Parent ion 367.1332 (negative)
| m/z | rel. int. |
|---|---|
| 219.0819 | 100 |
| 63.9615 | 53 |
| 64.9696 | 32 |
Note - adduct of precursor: [M-H]-. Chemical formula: C17H24N2O5S. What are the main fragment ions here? 64.9696 HO2S-; 63.9615 O2S-. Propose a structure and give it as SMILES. Cc1cc(S(=O)(=O)N2CCC3OCCN(C)C3C2)cc(C(=O)O)c1C. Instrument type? Bruker timsTOF Pro 2. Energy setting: 60 eV. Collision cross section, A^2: 195.3.
